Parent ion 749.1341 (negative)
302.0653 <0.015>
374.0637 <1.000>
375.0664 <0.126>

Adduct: [2M-H]-
Formula: C14H13ClF3N5O2
Fragments: 374.0637 C14H12ClF3N5O2-
Instrument: Bruker timsTOF Pro 2
Collision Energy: 20 eV
Ccs: 240.1
